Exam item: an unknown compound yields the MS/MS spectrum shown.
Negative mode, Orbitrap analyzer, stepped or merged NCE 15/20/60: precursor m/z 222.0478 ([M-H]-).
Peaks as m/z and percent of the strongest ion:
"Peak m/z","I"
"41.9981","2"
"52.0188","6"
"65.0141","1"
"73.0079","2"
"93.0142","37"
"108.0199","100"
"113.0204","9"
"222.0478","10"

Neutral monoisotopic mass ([M-H]-): 222.0478 + 1.0073 = 223.0551 Da
Formula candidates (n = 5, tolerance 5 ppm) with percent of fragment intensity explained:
C13H6FN3 +2.2 ppm, 29%
C10H7F2N3O -2.9 ppm, 100%
C6H14N3O2PS +2.9 ppm, 69%
C5H13N5OS2 -4.8 ppm, 11%
m/z 93.0142 fits C6H2F- from C10H7F2N3O but has no sub-formula in C6H14N3O2PS.
C10H7F2N3O is favoured by the fragmentation data (-2.9 ppm; RDBE 8).
Given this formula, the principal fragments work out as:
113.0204 C6H3F2-, loss of C4H3N3O
108.0199 C4H2N3O-, loss of C6H4F2
93.0142 C6H2F-, loss of C4H4FN3O
52.0188 C3H2N-, loss of C7H4F2N2O
The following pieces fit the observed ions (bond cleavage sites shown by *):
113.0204 *c1c(F)cccc1F
108.0199 *C(=O)Nc1ccn[nH]1
So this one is CRAC intermediate 1, C10H7F2N3O, with SMILES c1cc(NC(=O)c2c(F)cccc2F)[nH]n1.
